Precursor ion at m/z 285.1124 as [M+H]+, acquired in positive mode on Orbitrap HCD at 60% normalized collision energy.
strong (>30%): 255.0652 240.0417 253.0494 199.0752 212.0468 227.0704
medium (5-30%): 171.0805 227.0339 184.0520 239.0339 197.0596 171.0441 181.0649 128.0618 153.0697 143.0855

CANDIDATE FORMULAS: C17H16O4 (+0.9 ppm), C11H22Cl2N2O2 (-2.5 ppm), C12H17ClN4O2 (+3.9 ppm); 16 CHNOPSFCl formulas within 5 ppm
FORMULA: C17H16O4
FRAGMENTS: 255.0652 C15H11O4+; 240.0417 C14H8O4+; 227.0704 C14H11O3+; 212.0468 C13H8O3+; 199.0752 C13H11O2+
CLASS: Furanocoumarins
SMILES: o1c(=O)ccc2c(OC)c3ccoc3c(C(C)(C)C=C)c12
NAME: Furopinnarin
MAIN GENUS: Ruta
